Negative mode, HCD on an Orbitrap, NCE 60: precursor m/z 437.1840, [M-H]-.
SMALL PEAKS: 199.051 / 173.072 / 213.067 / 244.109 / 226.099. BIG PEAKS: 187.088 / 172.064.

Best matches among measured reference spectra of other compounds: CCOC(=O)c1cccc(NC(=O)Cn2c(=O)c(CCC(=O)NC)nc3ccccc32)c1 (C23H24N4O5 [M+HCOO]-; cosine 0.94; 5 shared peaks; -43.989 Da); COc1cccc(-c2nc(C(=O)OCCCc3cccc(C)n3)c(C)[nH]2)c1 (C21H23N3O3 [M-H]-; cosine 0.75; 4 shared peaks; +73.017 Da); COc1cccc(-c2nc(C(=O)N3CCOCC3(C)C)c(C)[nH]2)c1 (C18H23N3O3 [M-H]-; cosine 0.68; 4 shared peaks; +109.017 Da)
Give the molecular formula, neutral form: C23H26N4O5
State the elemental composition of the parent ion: C23H25N4O5-
Major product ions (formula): 199.051 C11H7N2O2-, 187.088 C11H11N2O-, 173.072 C10H9N2O-, 172.064 C10H8N2O-
What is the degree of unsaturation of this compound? 13
Molecular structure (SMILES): CCNC(=O)CCc1nc2ccccc2n(CC(=O)Nc2cc(OC)cc(OC)c2)c1=O
Identify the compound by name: 3-(4-{[(3,5-DIMETHOXYPHENYL)CARBAMOYL]METHYL}-3-OXO-3,4-DIHYDROQUINOXALIN-2-YL)-N-ETHYLPROPANAMIDE
